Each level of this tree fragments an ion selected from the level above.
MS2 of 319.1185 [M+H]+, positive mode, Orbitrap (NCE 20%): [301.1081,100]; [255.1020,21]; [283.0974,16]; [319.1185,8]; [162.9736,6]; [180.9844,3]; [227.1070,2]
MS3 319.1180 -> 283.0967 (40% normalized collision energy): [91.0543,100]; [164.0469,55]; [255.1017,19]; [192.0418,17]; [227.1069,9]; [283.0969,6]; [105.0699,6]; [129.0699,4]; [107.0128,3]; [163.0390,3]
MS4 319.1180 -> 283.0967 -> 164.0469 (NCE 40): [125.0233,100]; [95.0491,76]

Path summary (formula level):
C17H19O6+ -(H4O2)-> C17H15O4+ -(C8H7O)-> C9H8O3+
1. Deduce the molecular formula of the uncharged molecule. C17H18O6
2. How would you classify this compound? Organoheterocyclic compounds > Pyrans > Pyranones and derivatives
3. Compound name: Agarotetrol
4. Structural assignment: O=c1cc(CCc2ccccc2)oc2c1C(O)C(O)C(O)C2O
5. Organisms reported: Aquilaria sinensis, Aquilaria malaccensis
